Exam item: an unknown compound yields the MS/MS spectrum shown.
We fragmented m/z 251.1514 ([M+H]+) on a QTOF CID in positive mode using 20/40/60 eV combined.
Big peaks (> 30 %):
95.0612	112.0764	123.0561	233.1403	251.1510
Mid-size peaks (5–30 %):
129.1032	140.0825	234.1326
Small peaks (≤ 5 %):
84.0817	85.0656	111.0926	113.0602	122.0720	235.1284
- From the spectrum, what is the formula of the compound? C12H18N4O2
- Library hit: 2-(5-methyl-1H-pyrazol-3-yl)-N-(2-methyl-6-oxopiperidin-3-yl)acetamide
- Predicted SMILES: Cc1cc(CC(=O)NC2CCC(=O)NC2C)n[nH]1
